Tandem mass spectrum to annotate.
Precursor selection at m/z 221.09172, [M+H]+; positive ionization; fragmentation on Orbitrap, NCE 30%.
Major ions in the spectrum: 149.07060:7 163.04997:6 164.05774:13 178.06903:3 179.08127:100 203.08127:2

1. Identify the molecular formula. C11H12N2O3
2. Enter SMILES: CN1CCC(=O)Nc2cc(C(=O)O)ccc21
